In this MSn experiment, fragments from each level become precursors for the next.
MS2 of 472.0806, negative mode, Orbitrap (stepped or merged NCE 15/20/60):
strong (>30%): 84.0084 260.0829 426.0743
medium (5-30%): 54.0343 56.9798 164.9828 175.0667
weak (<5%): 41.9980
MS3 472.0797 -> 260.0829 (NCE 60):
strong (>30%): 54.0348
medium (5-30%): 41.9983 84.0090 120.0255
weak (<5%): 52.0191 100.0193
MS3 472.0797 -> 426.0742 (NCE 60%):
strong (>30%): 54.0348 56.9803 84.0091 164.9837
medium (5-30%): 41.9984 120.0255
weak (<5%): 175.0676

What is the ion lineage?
C22H19FN3O4S2- -(CH2O2)-> C21H17FN3O2S2-
Question: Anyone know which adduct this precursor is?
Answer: [M+HCOO]-
Question: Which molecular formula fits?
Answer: C21H18FN3O2S2
Question: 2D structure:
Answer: Cn1nc(-c2ccc(F)cc2)cc1C(=O)NCC(O)c1ccc(-c2cccs2)s1
